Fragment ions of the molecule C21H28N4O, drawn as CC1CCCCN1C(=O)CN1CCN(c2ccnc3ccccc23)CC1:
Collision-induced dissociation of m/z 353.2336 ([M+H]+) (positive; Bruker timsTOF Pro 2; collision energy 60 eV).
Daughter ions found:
mid-size peaks (5-30%): 112.113 [C7H14N+] / 129.058 [C9H7N+] / 155.063 [C10H7N2+] / 168.070 [C11H8N2+] / 170.084 [C11H10N2+] / 182.085 [C12H10N2+] / 197.108 [C13H13N2+] / 211.111 | big peaks (30-100%): 130.066 [C9H8N+] / 143.073 / 156.070 [C10H8N2+] / 157.076 [C10H9N2+] / 169.076 [C11H9N2+] / 171.092 [C11H11N2+] / 183.092 [C12H11N2+] / 226.134 [C14H16N3+]
